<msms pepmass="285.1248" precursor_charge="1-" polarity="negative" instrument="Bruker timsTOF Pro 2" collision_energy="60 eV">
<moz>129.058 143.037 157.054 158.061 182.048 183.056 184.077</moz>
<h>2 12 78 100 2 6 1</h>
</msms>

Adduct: [M-H]-
Neutral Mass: 286.1317
Precursor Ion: C16H17N2O3-
Fragments: 183.056 C11H7N2O-; 158.061 C10H8NO-; 157.054 C10H7NO-; 143.037 C9H5NO-
Formula: C16H18N2O3
Rdbe: 9
Groups: amide; phenol; benzene ring; pyridine
Smiles: Cc1cccc2c(O)c(C(=O)NC3CCOCC3)cnc12
